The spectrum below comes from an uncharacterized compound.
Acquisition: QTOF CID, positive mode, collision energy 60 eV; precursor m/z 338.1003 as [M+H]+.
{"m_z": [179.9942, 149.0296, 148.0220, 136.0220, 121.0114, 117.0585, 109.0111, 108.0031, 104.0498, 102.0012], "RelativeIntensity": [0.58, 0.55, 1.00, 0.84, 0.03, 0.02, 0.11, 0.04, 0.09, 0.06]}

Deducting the [M+H]+ adduct from the precursor gives 338.1003 - 1.0073 = 337.0930 Da.
There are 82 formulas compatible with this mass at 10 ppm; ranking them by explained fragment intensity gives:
C15H19N3O2S2 +3.4 ppm, 98%
C10H14F3N7OS -0.7 ppm, 82%
C20H16FNOS -1.9 ppm, 82%
C23H15NS +1.5 ppm, 79%
Anyone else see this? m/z 179.9942 fits C8H6NS2+ from C15H19N3O2S2 but nothing from C10H14F3N7OS.
C15H19N3O2S2 (+3.4 ppm, RDBE 8) gives the best fit to the product ions.
My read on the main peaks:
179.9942 C8H6NS2+, loss of C7H14N2O2
149.0296 C8H7NS+, loss of C7H13N2O2S
148.0220 C8H6NS+, loss of C7H14N2O2S
136.0220 C7H6NS+, loss of C8H14N2O2S
102.0012 C3H4NOS+, loss of C12H16N2OS
Name: 2-{[(1,3-benzothiazol-2-yl)methyl]sulfanyl}-N-{[(propan-2-yl)carbamoyl]methyl}acetamide; Formula: C15H19N3O2S2; SMILES: CC(C)NC(=O)CNC(=O)CSCc1nc2ccccc2s1
